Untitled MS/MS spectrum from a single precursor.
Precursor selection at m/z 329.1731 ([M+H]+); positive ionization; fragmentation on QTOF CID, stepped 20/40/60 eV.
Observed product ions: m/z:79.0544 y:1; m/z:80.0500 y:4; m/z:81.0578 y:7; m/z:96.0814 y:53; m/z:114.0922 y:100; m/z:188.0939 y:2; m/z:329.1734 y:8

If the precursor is [M+H]+, then M = 329.1731 - 1.0073 = 328.1658 Da.
We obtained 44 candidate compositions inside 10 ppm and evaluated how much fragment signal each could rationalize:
C13H21FN6O3 -0.3 ppm, 100%
C14H25N4O3P -1.8 ppm, 100%
C15H25ClN4O2 -2.4 ppm, 100%
C16H20N6O2 +3.2 ppm, 100%
C11H20F4N6O +7.2 ppm, 100%
Both C16H20N6O2 and C13H21FN6O3 account for the product ions equally. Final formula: C16H20N6O2 (+3.2 ppm, RDBE 10).
Identify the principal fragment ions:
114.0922 C6H12NO+, loss of C10H9N5O
96.0814 C6H10N+, loss of C10H11N5O2
81.0578 C5H7N+, loss of C11H14N5O2
80.0500 C5H6N+, loss of C11H15N5O2
Which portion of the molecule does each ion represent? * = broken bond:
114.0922 *C1(C)CC(O)CN1C
96.0814 *C1CN(C)C(*)(C)C1
The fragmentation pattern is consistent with n1cc(-c2noc(C3(C)CC(O)CN3C)n2)c2nc(C)cc(C)n12, formula C16H20N6O2.
